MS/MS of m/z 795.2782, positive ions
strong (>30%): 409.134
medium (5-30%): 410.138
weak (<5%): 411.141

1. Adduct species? [2M+Na]+
2. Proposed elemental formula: C21H20F2N2O3
3. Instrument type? Bruker timsTOF Pro 2
4. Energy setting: 40 eV
5. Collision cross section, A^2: 254.0
